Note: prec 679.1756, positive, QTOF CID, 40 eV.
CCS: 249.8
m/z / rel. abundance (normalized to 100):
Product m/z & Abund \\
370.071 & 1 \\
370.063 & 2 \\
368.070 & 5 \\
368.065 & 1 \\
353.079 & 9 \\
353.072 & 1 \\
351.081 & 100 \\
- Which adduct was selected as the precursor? [2M+Na]+
- Mass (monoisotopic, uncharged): 328.0915
- Neutral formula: C14H20N2O3S2
